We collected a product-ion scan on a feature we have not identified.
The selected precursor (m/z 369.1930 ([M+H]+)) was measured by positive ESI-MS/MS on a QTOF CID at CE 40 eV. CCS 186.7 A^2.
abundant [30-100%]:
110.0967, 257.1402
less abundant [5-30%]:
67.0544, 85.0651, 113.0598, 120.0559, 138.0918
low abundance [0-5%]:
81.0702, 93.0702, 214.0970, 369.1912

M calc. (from [M+H]+): 369.1930 - 1.0073 = 368.1857 Da
formula_candidates=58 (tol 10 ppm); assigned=C20H24N4O3; error=+2.4 ppm; rdbe=11
MS2 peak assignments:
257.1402 C14H17N4O+, loss of C6H8O2
138.0918 C8H12NO+, loss of C12H13N3O2
120.0559 C6H6N3+, loss of C14H19NO3
113.0598 C6H9O2+, loss of C14H16N4O
110.0967 C7H12N+, loss of C13H13N3O3
85.0651 C5H9O+, loss of C15H16N4O2
81.0702 C6H9+, loss of C14H16N4O3
67.0544 C5H7+, loss of C15H18N4O3
Verdict: 3-{5-[(3aS,6aS)-2-(oxane-3-carbonyl)-octahydrocyclopenta[c]pyrrol-3a-yl]-1,2,4-oxadiazol-3-yl}pyridine, formula C20H24N4O3, SMILES n1c(-c2cccnc2)noc1C12CCCC1CN(C(=O)C1CCCOC1)C2.
